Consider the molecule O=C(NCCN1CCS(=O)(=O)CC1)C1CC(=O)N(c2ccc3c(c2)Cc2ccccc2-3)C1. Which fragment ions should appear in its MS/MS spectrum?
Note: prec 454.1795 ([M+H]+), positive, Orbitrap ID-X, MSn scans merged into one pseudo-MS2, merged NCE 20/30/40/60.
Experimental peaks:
S, over 30% at m/z 194.0965 [C14H12N+] 165.0700 [C13H9+].
M, 5 to 30% at m/z 166.0778 [C13H10+] 163.0543 [C13H7+] 167.0856 [C13H11+] 152.0621 [C12H8+] 126.0549 [C6H8NO2+] 162.0584 [C6H12NO2S+].
